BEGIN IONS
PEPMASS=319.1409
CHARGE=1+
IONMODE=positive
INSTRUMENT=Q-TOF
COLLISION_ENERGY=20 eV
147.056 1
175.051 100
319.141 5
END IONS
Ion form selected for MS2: [M+H]+. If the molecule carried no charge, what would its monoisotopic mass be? 318.1328. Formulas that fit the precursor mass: C15H18N4O4 (+2.6 ppm), C10H19ClN8O2 (+5.3 ppm), C14H22O8 (+6.8 ppm), C8H23FN6O2S2 (+8.9 ppm); 43 CHNOPSFCl formulas within 10 ppm. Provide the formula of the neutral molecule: C15H18N4O4. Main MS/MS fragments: 175.051 C9H7N2O2+. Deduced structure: CNC(=O)C1CN(C(=O)c2cn(C)nc2-c2ccoc2)CCO1.
